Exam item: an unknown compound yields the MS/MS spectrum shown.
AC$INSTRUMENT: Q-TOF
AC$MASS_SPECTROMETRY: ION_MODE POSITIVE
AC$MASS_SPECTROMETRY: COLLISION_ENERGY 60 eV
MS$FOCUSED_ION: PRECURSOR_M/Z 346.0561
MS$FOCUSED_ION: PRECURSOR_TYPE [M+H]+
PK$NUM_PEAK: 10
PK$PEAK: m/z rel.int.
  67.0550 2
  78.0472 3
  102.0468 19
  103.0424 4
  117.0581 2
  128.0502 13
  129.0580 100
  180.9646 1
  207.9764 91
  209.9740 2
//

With [M+H]+ as the ion type, we get M = 346.0561 - 1.0073 = 345.0488.
Elemental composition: C16H16BrN3O, +3.3 ppm, RDBE 10.
Main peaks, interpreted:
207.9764 C9H7BrN+, loss of C7H10N2O
129.0580 C9H7N+, loss of C7H10BrN2O
128.0502 C9H6N+, loss of C7H11BrN2O
103.0424 C7H5N+, loss of C9H12BrN2O
Spectrum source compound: c12ccc(Br)cc1cc(CNC(=O)C1(C#N)CCCC1)[nH]2, C16H16BrN3O.
